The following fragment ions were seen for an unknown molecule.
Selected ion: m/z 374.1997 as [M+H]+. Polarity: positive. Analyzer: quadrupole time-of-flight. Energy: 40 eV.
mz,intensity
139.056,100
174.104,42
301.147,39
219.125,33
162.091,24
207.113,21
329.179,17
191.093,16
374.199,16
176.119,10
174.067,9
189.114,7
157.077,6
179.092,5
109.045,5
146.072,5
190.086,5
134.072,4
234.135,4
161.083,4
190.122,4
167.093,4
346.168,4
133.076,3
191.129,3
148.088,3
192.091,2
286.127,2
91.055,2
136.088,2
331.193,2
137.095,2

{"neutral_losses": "CH3NO (formamide (or NH3 + CO)) to 329.179", "diagnostic_ions": "109.045 = fluorobenzyl", "formula": "C19H24FN5O2", "rdbe": "10", "smiles": "O(C)c1cc(F)cc(CNC2CCN(c3nc(C(N)=O)nc(C)c3C)C2)c1"}
